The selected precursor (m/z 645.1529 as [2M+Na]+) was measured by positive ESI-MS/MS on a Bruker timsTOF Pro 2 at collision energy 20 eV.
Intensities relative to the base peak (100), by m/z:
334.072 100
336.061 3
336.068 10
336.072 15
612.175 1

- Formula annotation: C17H14ClN3O
- Interpreted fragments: 334.072 C17H14ClN3NaO+
